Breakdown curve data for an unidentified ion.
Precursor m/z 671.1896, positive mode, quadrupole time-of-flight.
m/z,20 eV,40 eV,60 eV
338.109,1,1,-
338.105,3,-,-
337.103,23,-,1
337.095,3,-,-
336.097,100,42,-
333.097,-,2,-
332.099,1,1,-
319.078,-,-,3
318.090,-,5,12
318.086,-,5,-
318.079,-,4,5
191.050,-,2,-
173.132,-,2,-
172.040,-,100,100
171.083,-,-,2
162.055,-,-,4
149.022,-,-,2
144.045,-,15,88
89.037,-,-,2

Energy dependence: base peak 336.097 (C18H14N3O4+) at low CE -> 172.040 (C10H6NO2+) at high CE.
ADDUCT: [2M+H]+
FRAGMENTS: 336.097 C18H14N3O4+, 172.040 C10H6NO2+, 144.045 C9H6NO+
FORMULA: C18H13N3O4
SMILES: O=C1COc2ccc(NC(=O)c3cc4ccccc4c(=O)[nH]3)cc2N1
